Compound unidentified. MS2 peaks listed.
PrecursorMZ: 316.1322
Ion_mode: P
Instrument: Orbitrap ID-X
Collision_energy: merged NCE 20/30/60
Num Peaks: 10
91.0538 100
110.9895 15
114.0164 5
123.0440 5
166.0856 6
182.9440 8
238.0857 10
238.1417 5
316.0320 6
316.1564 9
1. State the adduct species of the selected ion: [M+H]+
2. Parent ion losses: C6H6 (benzene) to 238.0857
3. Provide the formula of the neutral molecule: C21H17NO2
4. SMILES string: O(Cc1ccccc1)c1cccc(OCc2ccccc2)c1C#N
5. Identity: 2,6-DIBENZYLOXYBENZONITRILE
